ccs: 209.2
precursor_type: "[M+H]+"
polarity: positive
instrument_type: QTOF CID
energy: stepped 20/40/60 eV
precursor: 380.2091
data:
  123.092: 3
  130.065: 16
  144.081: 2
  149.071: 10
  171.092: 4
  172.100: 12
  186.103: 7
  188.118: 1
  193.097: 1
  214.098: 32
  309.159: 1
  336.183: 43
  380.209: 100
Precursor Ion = C21H26N5O2+
Fragments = 336.183 C19H22N5O+; 214.098 C12H12N3O+; 186.103 C11H12N3+; 172.100 C11H12N2+; 171.092 C11H11N2+; 149.071 C8H9N2O+; 130.065 C9H8N+; 123.092 C7H11N2+
Formula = C21H25N5O2
Groups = amide; benzene ring; imidazole; pyrazole
Smiles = CC1Cc2c(C(=O)NCc3ccc(-n4ccnc4C)cc3)nn(C)c2C(C)O1
